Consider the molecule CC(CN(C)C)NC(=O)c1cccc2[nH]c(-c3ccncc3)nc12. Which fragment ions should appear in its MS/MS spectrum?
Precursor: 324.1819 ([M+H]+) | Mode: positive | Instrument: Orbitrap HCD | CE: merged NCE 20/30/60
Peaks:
221.083 (100)  279.124 (83)  324.182 (24)  86.096 (9)  194.071 (7)  71.073 (2)
